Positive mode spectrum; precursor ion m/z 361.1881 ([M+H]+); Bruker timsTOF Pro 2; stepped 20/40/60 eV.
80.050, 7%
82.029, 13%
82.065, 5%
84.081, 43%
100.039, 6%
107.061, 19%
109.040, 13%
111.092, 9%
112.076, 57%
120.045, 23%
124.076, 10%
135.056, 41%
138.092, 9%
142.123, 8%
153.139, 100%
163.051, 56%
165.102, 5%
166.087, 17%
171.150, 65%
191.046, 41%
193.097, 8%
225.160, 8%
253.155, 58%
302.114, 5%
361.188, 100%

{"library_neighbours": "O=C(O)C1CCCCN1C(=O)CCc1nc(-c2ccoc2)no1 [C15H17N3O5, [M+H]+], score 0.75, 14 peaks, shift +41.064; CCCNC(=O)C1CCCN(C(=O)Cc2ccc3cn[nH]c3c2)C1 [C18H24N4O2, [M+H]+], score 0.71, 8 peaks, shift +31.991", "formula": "C18H24N4O4", "smiles": "CCCNC(=O)C1CCCN(C(=O)CCc2nc(-c3ccoc3)no2)C1"}
